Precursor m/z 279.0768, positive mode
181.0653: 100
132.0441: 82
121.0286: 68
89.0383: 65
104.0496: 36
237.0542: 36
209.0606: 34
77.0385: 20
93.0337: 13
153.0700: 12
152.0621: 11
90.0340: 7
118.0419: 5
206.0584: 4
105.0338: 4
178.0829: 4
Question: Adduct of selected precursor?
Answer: [M+H-CH3OH]+
Question: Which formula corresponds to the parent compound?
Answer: C17H14N2O4
Question: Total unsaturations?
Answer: 12
Question: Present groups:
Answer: ester, methoxy, benzene ring
Question: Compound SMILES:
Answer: c1(-c2nnco2)ccccc1OCc1ccccc1C(=O)OC
Question: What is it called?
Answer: methyl 2-{[2-(1,3,4-oxadiazol-2-yl)phenoxy]methyl}benzoate
Question: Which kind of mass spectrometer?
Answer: Bruker timsTOF Pro 2
Question: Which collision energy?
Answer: 40 eV
Question: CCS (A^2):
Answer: 153.0
